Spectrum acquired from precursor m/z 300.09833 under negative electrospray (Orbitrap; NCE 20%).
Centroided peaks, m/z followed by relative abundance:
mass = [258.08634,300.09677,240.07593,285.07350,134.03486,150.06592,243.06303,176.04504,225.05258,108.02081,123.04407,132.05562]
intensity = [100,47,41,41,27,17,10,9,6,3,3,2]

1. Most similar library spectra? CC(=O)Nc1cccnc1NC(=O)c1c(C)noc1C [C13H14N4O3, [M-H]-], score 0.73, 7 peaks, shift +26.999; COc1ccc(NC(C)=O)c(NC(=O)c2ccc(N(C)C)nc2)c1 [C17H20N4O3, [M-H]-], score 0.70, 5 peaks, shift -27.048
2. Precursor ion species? [M-H]-
3. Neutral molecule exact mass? 301.1063
4. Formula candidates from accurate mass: C11H19F3NO3P (+0.5 ppm), C15H15N3O4 (-2.2 ppm), C15H18ClF2NO (+3.7 ppm), C15H21ClFNS (-3.7 ppm), C14H18F2NO2P (+4.3 ppm); 16 CHNOPSFCl formulas within 5 ppm
5. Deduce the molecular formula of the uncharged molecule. C15H15N3O4
6. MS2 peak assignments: 285.07350 C14H11N3O4-; 258.08634 C13H12N3O3-; 243.06303 C12H9N3O3-; 240.07593 C13H10N3O2-; 225.05258 C12H7N3O2-
7. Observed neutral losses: CH3 (a methyl radical) to 285.07350; C2H2O (ketene) to 258.08634
8. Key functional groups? amide, methoxy, benzene ring, pyridine
9. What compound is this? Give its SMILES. c1ccnc(Oc2ccc(OC)cc2C(N)=O)c1NC(C)=O
10. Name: 2-{[3-(acetylamino)-2-pyridinyl]oxy}-5-methoxybenzamide
